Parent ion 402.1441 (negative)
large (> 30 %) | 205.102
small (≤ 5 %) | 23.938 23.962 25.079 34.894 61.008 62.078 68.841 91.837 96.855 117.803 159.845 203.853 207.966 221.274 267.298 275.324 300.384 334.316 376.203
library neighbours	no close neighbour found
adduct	[M+Cl]-
formula	C15H27F2N3O3S
fragments	205.102 C8H17N2O2S-
name	N-(4,4-difluorocyclohexyl)-2-(2-methanesulfonamidoethyl)piperidine-1-carboxamide
smiles	CS(=O)(=O)NCCC1CCCCN1C(=O)NC1CCC(F)(F)CC1
instrument	Bruker timsTOF Pro 2
collision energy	40 eV
ccs	189.7
